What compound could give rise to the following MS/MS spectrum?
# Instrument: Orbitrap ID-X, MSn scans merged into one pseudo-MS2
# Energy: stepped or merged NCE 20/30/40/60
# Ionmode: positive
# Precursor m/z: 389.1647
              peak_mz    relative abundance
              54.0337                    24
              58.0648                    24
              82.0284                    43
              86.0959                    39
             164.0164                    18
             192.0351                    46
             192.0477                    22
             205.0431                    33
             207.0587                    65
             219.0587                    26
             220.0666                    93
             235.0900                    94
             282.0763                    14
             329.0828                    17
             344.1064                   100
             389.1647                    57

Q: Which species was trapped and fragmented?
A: [M+H]+
Q: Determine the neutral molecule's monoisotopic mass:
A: 388.1569
Q: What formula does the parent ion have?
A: C19H25N4O3S+
Q: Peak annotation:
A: 344.1064 C17H18N3O3S+, 235.0900 C12H15N2OS+, 220.0666 C11H12N2OS+, 207.0587 C10H11N2OS+, 205.0431 C10H9N2OS+, 192.0351 C9H8N2OS+, 86.0959 C5H12N+, 82.0284 C4H4NO+
Q: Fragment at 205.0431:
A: C10H9N2OS+
Q: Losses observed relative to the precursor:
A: C2H7N (dimethylamine or ethylamine) to 344.1064
Q: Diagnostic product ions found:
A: 58.0648 = dimethyliminium
Q: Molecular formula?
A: C19H24N4O3S
Q: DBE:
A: 10
Q: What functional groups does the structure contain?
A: amide, methoxy, tertiary amine, benzene ring, thiazole
Q: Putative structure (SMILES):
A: COc1ccc(C)c2sc(N(CCCN(C)C)C(=O)c3cc(C)no3)nc12
